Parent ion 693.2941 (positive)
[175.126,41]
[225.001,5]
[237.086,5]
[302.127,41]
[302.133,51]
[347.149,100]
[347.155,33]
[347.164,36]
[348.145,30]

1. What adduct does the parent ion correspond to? [2M+H]+
2. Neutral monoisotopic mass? 346.1430
3. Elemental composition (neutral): C20H18N4O2
4. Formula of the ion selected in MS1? C40H37N8O4+
5. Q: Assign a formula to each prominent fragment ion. 347.149 C20H19N4O2+, 302.127 C19H16N3O+
6. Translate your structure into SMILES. c1ccc(-c2cc(C(=O)NC(C)(C(N)=O)c3ccccc3)cnn2)cc1
7. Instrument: Bruker timsTOF Pro 2
8. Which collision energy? stepped 20/40/60 eV
9. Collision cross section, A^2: 277.7
